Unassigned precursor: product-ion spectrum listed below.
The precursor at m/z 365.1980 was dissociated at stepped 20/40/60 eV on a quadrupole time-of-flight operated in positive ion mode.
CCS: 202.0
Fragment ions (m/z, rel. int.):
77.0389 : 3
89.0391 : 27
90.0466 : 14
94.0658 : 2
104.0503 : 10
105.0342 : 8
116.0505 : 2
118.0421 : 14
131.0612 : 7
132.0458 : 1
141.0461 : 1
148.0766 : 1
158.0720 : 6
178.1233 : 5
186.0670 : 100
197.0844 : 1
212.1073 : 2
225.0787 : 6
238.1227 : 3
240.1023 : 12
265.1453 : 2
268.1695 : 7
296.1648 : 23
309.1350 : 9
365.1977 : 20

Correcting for [M+H]+, the parent compound comes out at 365.1980 - 1.0073 = 364.1907 Da.
formula_candidates=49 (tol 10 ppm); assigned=C21H24N4O2; error=+2.2 ppm; rdbe=12
Top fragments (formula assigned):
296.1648 C19H22NO2+, loss of C2H3N3
240.1023 C15H14NO2+, loss of C6H11N3
186.0670 C10H8N3O+, loss of C11H17NO
90.0466 C7H6+, loss of C14H19N4O2
89.0391 C7H5+, loss of C14H20N4O2
Which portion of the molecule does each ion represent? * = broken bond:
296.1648 *Cc1ccc(C(=O)Nc2cc(C(C)(C)C)ccc2OC)cc1
240.1023 *Cc1ccc(C(=O)Nc2cc(*)ccc2OC)cc1
186.0670 *C(=O)c1ccc(Cn2cncn2)cc1
90.0466 *Cc1ccc(*)cc1
Confirmed: COc1ccc(C(C)(C)C)cc1NC(=O)c1ccc(Cn2cncn2)cc1 (C21H24N4O2).
